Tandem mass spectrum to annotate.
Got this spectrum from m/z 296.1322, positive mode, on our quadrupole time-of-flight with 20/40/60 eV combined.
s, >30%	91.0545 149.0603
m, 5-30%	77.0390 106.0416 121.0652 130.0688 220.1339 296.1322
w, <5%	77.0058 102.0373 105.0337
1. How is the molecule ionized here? [M+H]+
2. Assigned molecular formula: C15H21NO3S
3. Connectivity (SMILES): COc1cc(C(=O)N2CCS(=O)C(C)(C)C2)ccc1C
4. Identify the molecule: 4-(3-methoxy-4-methylbenzoyl)-2,2-dimethyl-1lambda4-thiomorpholin-1-one
